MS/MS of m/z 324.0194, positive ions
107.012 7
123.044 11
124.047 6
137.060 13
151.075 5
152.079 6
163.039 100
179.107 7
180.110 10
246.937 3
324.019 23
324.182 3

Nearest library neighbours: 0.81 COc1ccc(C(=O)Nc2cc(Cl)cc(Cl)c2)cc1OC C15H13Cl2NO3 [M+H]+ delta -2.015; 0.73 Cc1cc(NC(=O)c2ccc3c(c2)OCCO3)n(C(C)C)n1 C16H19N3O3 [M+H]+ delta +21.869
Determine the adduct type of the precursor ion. [M+H]+
Formula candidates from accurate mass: C15H11Cl2NO3 (+1.6 ppm), C12H7F5NO2P (-4.1 ppm), C20H6NO2P (-4.6 ppm); 43 CHNOPSFCl formulas within 5 ppm
Elemental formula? C15H11Cl2NO3
What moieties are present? amide; benzene ring; aryl chloride
Can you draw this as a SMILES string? O=C(Nc1cc(Cl)cc(Cl)c1)c1ccc2c(c1)OCCO2
Which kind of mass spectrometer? Orbitrap ID-X
Collision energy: stepped or merged NCE 20/30/60
